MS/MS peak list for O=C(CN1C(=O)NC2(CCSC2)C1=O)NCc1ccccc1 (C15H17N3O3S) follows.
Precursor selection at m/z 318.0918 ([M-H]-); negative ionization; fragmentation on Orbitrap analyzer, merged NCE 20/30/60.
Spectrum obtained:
41.998	28	CNO-
85.011	8	C4H5S-
139.051	3	C6H7N2O2-
161.072	2	C9H9N2O-
168.012	3	C7H6NO2S-
171.023	3	C6H7N2O2S-
185.038	9	C7H9N2O2S-
189.066	9	C10H9N2O2-
272.103	54	C14H14N3O3-
275.085	12	C14H15N2O2S-
318.091	100	C15H16N3O3S-
